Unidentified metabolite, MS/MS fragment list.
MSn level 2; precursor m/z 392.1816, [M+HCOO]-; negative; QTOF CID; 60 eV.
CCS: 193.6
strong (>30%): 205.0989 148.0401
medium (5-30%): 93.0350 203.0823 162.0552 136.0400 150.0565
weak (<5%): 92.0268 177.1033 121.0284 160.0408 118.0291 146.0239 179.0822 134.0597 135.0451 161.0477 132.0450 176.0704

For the [M+HCOO]- case the neutral comes to 392.1816 - 44.9982 = 347.1834 Da.
Of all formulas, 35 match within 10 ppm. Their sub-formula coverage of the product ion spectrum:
C19H26FN3S +0.7 ppm, 100%
C18H25N3O4 -3.2 ppm, 100%
C14H21N9O2 +4.5 ppm, 100%
C19H21N7 -7.0 ppm, 100%
Tie-break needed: C18H25N3O4 = C19H21N7 on fragment coverage. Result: C18H25N3O4 (-3.2 ppm, RDBE 8).
Main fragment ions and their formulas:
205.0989 C11H13N2O2-, loss of C8H13NO4
203.0823 C11H11N2O2-, loss of C8H15NO4
177.1033 C10H13N2O-, loss of C9H13NO5
162.0552 C9H8NO2-, loss of C10H18N2O4
150.0565 C8H8NO2-, loss of C11H18N2O4
148.0401 C8H6NO2-, loss of C11H20N2O4
136.0400 C7H6NO2-, loss of C12H20N2O4
93.0350 C6H5O-, loss of C13H21N3O5
Annotated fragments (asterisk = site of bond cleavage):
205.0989 *N1CCN(C(=O)c2cccc(O)c2)CC1
203.0823 *N1CCN(C(=O)c2cccc(O)c2)CC1
136.0400 *N(*)C(=O)c1cccc(O)c1
93.0350 *c1cccc(O)c1
Compound: CC(NC(=O)N1CCN(C(=O)c2cccc(O)c2)CC1)C1CCCO1; Formula: C18H25N3O4
Isomeric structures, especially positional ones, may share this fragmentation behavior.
